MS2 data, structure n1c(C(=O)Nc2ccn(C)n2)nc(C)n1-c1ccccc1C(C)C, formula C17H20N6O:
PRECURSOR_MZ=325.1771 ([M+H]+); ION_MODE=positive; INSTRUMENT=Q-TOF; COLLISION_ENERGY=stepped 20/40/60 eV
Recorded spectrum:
MAJOR: m/z 325.1775 [C17H21N6O+] / 228.1139 [C13H14N3O+] / 307.1672 [C17H19N6+] / 91.0543 [C7H7+]
MODERATE: m/z 202.1344 [C12H16N3+] / 158.0928 / 119.0616 / 117.0570 / 115.0546 / 118.0645 / 170.0719 [C10H8N3+] / 144.0744 / 116.0566 / 143.0681
MINOR: m/z 77.0386 [C6H5+]
